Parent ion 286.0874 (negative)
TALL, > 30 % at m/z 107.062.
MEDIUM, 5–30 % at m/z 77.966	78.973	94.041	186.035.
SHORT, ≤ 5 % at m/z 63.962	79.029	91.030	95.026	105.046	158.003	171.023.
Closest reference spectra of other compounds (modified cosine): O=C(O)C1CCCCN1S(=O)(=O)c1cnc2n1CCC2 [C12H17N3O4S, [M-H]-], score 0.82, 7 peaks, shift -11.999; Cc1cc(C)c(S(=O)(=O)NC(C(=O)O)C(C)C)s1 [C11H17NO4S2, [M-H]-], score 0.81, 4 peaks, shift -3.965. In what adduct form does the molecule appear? [M-H]-. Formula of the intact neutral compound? C11H17N3O4S. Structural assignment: c12ncc(S(=O)(=O)NC(C(=O)O)C(C)C)n1CCC2. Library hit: 3-methyl-2-{5H,6H,7H-pyrrolo[1,2-a]imidazole-3-sulfonamido}butanoic acid. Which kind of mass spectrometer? Bruker timsTOF Pro 2. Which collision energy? 60 eV. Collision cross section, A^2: 163.1.
